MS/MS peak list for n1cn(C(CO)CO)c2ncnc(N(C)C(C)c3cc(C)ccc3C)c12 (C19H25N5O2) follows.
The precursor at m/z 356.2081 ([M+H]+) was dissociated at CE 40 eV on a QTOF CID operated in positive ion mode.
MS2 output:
105.070=39
131.086=35
133.102=329
150.078=1000
224.115=573
CCS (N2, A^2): 185.3
